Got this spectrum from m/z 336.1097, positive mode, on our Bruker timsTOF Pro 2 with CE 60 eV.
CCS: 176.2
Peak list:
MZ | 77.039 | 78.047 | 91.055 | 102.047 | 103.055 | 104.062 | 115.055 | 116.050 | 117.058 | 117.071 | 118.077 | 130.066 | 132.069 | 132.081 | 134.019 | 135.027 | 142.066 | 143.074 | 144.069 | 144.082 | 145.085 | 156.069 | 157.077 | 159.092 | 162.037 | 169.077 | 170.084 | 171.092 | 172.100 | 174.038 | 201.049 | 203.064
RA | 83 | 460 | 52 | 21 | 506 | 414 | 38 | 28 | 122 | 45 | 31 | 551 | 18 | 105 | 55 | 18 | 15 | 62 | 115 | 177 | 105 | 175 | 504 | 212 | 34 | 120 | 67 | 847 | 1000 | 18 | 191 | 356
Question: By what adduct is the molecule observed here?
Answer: [M+H]+
Question: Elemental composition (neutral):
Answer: C15H15F2N5S
Question: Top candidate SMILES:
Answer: C(Sc1nnc(C(F)F)n1C)c1ccc(-n2ccnc2)cc1C
